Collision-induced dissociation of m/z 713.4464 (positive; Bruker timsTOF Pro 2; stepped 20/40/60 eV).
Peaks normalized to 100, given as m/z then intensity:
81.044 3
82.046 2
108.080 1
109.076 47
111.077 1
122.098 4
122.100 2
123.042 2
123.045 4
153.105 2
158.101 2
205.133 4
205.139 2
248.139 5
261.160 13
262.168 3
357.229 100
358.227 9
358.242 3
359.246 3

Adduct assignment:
[2M+H]+
Empirical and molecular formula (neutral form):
C20H28N4O2
Equivalents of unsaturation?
9
Write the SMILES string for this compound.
C12(CCNCC1)CC2N(Cc1nccn1CC)C(=O)c1oc(C)cc1C
